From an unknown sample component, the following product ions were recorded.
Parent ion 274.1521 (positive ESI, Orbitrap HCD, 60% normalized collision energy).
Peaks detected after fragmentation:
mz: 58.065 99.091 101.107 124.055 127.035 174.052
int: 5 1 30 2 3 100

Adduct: [M+H]+
Formula: C13H18F3N3
Smiles: CN1CCN(Cc2ccc(N)cc2C(F)(F)F)CC1
